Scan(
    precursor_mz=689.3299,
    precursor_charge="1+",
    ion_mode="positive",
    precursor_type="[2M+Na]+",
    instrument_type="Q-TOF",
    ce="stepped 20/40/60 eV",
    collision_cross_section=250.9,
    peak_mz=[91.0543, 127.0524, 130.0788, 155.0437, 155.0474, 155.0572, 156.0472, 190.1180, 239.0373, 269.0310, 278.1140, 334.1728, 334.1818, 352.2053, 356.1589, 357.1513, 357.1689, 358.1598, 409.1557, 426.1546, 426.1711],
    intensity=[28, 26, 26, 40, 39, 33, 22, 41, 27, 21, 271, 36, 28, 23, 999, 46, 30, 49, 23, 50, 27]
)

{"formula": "C17H23N3O4", "fragments": "356.1589 C17H23N3NaO4+; 278.1140 C13H16N3O4+; 155.0572 C8H8N2Na+; 155.0474 C9H8NaO+", "diagnostic_ions": "91.0543 = benzyl/tropylium", "groups": "amide; imide; urea; benzene ring", "smiles": "CC(C)(C)OCc1cccc(NC(=O)CN2CCC(=O)NC2=O)c1"}
